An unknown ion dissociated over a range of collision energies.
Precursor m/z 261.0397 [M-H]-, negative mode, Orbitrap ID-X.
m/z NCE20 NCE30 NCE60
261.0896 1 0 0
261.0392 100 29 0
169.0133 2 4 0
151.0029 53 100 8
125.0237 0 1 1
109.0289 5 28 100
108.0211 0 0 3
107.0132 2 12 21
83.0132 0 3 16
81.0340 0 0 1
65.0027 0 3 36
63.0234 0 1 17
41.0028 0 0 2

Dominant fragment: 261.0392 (C13H9O6-) at low energy, 109.0289 (C6H5O2-) at high energy.
Fragmentation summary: 151.0029 C7H3O4-, 109.0289 C6H5O2-, 107.0132 C6H3O2-, 63.0234 C5H3-
What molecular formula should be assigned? C13H10O6
How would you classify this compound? Benzene and substituted derivatives
Elucidated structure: O=C(c1ccc(O)c(O)c1)c1c(O)cc(O)cc1O
Best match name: Maclurin
What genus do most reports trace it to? Garcinia
